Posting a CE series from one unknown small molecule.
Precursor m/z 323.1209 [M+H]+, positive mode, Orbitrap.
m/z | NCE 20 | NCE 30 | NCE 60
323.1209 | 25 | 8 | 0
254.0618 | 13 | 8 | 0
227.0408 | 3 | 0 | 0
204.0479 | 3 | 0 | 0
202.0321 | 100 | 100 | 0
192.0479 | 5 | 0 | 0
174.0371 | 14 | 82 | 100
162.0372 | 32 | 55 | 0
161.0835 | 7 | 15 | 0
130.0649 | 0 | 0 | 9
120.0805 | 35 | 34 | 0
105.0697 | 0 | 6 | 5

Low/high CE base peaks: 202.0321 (C11H8NOS+) / 174.0371 (C10H8NS+).
- Write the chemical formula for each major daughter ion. 202.0321 C11H8NOS+; 174.0371 C10H8NS+; 162.0372 C9H8NS+; 161.0835 C10H11NO+; 120.0805 C8H10N+
- Provide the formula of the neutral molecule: C19H18N2OS
- SMILES: Cn1cc(SCC(=O)N2CCc3ccccc32)c2ccccc21
